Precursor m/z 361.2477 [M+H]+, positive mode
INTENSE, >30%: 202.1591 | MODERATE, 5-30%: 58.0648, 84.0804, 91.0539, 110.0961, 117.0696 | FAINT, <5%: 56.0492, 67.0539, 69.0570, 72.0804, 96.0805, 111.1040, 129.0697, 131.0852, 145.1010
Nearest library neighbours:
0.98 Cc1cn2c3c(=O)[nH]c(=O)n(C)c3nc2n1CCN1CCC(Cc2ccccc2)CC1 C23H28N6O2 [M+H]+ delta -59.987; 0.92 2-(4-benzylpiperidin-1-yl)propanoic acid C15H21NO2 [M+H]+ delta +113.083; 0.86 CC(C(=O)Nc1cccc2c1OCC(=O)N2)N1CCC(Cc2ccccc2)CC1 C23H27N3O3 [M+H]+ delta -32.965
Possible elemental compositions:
C16H33ClN6O (0.0 ppm), C11H30F2N8O3 (-1.3 ppm), C19H34F2N2S (-1.8 ppm), C21H32N2O3 (-2.4 ppm); 10 CHNOPSFCl formulas within 5 ppm
MolecularFormula:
C21H32N2O3
For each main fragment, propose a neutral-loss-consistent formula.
202.1591 C14H20N+; 110.0961 C7H12N+; 91.0539 C7H7+; 84.0804 C5H10N+; 58.0648 C3H8N+
List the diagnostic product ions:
91.0539 = benzyl/tropylium; 84.0804 = tetrahydropyridinium (piperidine type); 72.0804 = valine immonium
Substructure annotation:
carboxylic acid, amide, tertiary amine, benzene ring, piperidine
Which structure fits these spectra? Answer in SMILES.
CCC(C)C(NC(=O)C(C)N1CCC(Cc2ccccc2)CC1)C(=O)O
Instrument:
Orbitrap ID-X
Energy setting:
60% (normalized)
